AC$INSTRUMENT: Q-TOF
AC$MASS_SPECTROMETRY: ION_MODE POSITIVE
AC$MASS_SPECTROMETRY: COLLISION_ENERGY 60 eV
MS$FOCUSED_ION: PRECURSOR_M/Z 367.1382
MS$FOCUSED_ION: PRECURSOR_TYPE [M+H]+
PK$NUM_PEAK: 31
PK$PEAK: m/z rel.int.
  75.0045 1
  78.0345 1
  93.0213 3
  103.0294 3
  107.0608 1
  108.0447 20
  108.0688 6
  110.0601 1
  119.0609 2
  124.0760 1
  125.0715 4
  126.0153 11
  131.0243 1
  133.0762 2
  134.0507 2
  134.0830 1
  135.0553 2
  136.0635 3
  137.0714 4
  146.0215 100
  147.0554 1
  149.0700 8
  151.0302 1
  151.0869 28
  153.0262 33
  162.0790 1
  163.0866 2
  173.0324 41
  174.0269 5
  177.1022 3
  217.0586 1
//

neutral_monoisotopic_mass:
366.1304
Fragment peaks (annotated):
173.0324 C7H4F3N2+; 153.0262 C7H3F2N2+; 151.0869 C8H11N2O+; 146.0215 C6H3F3N+; 108.0447 C6H6NO+
Calculated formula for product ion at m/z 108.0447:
C6H6NO+
Q: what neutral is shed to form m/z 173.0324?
C10H14N2O2
Assigned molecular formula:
C17H17F3N4O2
How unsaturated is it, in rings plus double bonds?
10
Inferred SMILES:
COc1ccnc(N2CCN(C(=O)c3ncccc3C(F)(F)F)CC2)c1
Chemical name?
1-(4-methoxypyridin-2-yl)-4-[3-(trifluoromethyl)pyridine-2-carbonyl]piperazine
